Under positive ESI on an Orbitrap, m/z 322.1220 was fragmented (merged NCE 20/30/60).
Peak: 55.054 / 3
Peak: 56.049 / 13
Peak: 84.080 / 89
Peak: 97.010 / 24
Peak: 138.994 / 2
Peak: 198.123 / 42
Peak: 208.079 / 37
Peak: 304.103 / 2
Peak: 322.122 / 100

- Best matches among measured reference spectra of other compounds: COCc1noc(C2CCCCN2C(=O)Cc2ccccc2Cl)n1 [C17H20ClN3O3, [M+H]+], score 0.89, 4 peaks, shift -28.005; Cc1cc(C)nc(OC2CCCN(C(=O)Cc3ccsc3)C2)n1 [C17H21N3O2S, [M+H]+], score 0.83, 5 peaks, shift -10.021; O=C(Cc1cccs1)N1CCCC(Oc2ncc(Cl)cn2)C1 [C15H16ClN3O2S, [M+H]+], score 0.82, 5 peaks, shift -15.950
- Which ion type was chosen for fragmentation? [M+H]+
- Possible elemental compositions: C15H19N3O3S (0.0 ppm), C13H21F2N3S2 (+0.7 ppm), C16H12FN7 (+2.8 ppm); 26 CHNOPSFCl formulas within 5 ppm
- What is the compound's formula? C15H19N3O3S
- Major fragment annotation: 208.079 C11H14NOS+, 198.123 C9H16N3O2+, 97.010 C5H5S+, 84.080 C5H10N+, 56.049 C3H6N+
- Which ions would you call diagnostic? 84.080 = tetrahydropyridinium (piperidine type)
- Identify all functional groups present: amide; piperidine; thiophene
- Structure, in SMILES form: Cc1noc(COC2CCCN(C(=O)Cc3ccsc3)C2)n1
- Compound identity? 1-{3-[(3-methyl-1,2,4-oxadiazol-5-yl)methoxy]piperidino}-2-(3-thienyl)-1-ethanone
